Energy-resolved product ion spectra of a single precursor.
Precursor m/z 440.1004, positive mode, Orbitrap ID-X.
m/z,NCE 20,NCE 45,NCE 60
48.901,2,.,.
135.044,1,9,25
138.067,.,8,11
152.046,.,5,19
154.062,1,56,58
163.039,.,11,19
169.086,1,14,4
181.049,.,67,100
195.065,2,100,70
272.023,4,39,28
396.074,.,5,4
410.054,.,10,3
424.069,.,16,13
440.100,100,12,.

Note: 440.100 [C22H19ClN3O5+] is the top peak at low CE, replaced by 181.049 [C9H9O4+] once the energy is high.
Question: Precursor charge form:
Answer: [M+H]+
Question: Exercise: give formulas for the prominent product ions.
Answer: 424.069 C21H15ClN3O5+, 272.023 C13H7ClN3O2+, 195.065 C10H11O4+, 181.049 C9H9O4+, 169.086 C9H13O3+, 163.039 C9H7O3+, 135.044 C8H7O2+
Question: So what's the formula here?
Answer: C22H18ClN3O5
Question: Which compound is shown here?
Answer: N-(4-chloro-3-[1,3]oxazolo[4,5-b]pyridin-2-ylphenyl)-3,4,5-trimethoxybenzamide
Question: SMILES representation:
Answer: COc1cc(C(=O)Nc2ccc(Cl)c(-c3nc4ncccc4o3)c2)cc(OC)c1OC
